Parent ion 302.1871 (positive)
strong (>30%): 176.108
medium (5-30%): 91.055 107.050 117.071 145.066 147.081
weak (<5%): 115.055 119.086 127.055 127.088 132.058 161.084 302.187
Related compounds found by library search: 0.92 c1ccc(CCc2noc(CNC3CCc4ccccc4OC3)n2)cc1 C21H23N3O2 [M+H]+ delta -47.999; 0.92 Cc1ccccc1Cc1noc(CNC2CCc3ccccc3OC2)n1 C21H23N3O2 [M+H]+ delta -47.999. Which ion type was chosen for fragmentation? [M+H]+. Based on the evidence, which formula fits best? C17H23N3O2. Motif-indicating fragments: 91.055 = benzyl/tropylium. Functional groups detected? secondary amine, benzene ring. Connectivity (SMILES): C1Cc2ccccc2OCC1NCc1nc(C(C)(C)C)no1. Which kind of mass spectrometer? Bruker timsTOF Pro 2. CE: stepped 20/40/60 eV. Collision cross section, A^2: 178.7.
